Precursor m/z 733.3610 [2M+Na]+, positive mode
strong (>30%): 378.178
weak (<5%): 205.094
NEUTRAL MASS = 355.1871
FORMULA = C18H24F3N3O
PRECURSOR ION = C36H48F6N6NaO2+
RDBE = 7
SMILES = O=C(NCc1ccc2c(c1)CCC2)N1CCCN(CC(F)(F)F)CC1
INSTRUMENT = Bruker timsTOF Pro 2
COLLISION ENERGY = 60 eV
CCS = 251.2
